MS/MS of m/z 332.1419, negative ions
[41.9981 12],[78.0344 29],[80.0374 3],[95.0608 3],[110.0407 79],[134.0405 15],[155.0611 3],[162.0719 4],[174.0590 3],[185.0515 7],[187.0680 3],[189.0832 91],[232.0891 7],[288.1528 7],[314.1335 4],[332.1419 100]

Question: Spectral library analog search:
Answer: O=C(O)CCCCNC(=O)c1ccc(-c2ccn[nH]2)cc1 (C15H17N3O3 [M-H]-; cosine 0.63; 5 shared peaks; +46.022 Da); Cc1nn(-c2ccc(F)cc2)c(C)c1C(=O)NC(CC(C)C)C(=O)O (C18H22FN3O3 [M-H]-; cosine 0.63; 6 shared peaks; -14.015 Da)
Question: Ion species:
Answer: [M-H]-
Question: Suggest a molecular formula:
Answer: C17H20FN3O3
Question: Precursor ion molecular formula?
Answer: C17H19FN3O3-
Question: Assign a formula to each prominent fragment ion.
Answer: 288.1528 C16H19FN3O-, 232.0891 C12H11FN3O-, 189.0832 C11H10FN2-, 185.0515 C11H6FN2-, 174.0590 C10H7FN2-, 95.0608 C5H7N2-, 78.0344 C5H4N-, 41.9981 CNO-
Question: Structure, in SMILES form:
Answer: CCc1c(C(=O)NCC(C)CC(=O)O)cnn1-c1ccc(F)cc1
Question: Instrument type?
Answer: Orbitrap ID-X
Question: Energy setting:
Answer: merged NCE 20/30/60
